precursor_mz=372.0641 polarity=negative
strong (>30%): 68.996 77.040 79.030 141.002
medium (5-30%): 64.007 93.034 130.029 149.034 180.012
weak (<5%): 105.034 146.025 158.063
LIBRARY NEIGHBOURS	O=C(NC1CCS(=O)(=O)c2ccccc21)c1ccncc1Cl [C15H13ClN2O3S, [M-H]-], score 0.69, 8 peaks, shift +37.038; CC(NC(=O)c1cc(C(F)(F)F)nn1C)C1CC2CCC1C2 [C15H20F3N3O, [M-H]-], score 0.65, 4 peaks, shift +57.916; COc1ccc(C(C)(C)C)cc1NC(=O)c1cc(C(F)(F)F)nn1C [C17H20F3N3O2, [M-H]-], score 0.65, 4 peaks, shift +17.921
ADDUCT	[M-H]-
NEUTRAL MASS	373.0708
FORMULA	C15H14F3N3O3S
SMILES	Cn1nc(C(F)(F)F)cc1C(=O)NC1CCS(=O)(=O)c2ccccc21
INSTRUMENT	Bruker timsTOF Pro 2
COLLISION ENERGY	60 eV
CCS	180.4
